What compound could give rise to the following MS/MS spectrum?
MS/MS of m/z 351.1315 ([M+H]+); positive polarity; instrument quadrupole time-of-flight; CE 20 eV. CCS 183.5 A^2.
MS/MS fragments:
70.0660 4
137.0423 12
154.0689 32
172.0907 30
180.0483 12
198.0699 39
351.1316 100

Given [M+H]+, one obtains M = 351.1315 - 1.0073 = 350.1242 Da.
Formula: C16H22N4OS2, +2.1 ppm, RDBE 8 (one of 85 candidates at 10 ppm).
So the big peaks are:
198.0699 C8H12N3OS+, loss of C8H11NS
180.0483 C9H10NOS+, loss of C7H13N3S
172.0907 C7H14N3S+, loss of C9H9NOS
154.0689 C8H12NS+, loss of C8H11N3OS
137.0423 C8H9S+, loss of C8H14N4OS
70.0660 C4H8N+, loss of C12H15N3OS2; pyrrolinium (proline/pyrrolidine immonium)
Rough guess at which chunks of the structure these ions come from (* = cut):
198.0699 *C(=O)Nc1nnc(C(CC)CC)s1
180.0483 *C(=O)N1CCCC1c1cccs1
172.0907 *Nc1nnc(C(CC)CC)s1
154.0689 *N1CCCC1c1cccs1
The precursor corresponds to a C16H22N4OS2 species with structure C1(c2cccs2)CCCN1C(=O)Nc1nnc(C(CC)CC)s1.
